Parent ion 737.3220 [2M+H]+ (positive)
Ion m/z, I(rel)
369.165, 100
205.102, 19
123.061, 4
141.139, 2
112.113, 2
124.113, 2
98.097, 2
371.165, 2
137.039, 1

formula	C18H25FN2O3S
smiles	CC(CC(=O)N1CC(S(=O)(=O)NC2CCCC2)C1)c1ccccc1F
instrument	Bruker timsTOF Pro 2
collision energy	20/40/60 eV combined
ccs	260.1
